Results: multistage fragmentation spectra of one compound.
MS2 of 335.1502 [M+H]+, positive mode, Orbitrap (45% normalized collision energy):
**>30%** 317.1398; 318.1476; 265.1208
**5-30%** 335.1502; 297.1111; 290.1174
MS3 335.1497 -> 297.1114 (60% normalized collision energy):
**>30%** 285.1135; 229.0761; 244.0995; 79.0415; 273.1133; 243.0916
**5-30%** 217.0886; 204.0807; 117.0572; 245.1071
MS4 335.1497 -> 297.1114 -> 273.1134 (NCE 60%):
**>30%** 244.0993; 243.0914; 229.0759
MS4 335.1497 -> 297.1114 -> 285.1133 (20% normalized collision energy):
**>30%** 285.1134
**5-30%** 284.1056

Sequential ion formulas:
C19H19N4O2+ -(H6O2)-> C19H13N4+ -(C2)-> C17H13N4+
C19H19N4O2+ -(H6O2)-> C19H13N4+ -(C)-> C18H13N4+
{"formula": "C19H18N4O2", "class": "Benzenoids > Indanes", "smiles": "C(O)Cn1cc(-c2ccc3c(c2)CCC3=NO)c(-c2ccncc2)n1"}
